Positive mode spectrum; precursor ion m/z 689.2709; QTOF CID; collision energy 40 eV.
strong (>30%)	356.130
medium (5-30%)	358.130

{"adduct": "[2M+Na]+", "neutral_mass": "333.1399", "formula": "C18H23NO3S", "fragments": "356.130 C18H23NNaO3S+"}
